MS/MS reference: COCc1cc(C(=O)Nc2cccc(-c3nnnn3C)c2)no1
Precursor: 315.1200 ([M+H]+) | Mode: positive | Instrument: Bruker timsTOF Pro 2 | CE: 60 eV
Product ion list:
strong (>30%): 90.034 105.058 144.032 159.056
medium (5-30%): 116.037 117.046 118.029 132.045 132.069 143.057 144.057 170.072
